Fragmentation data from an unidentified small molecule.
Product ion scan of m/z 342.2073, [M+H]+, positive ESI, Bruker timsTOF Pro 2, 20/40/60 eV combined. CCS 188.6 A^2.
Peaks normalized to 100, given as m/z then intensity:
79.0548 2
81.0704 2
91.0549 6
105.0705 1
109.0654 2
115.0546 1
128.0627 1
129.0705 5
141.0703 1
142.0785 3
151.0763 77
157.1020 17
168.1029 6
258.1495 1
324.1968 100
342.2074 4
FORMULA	C21H27NO3
SMILES	Cc1oc(C(C)C)cc1C(=O)NCC1(O)C2C3CC4C5C3CC2C5C41
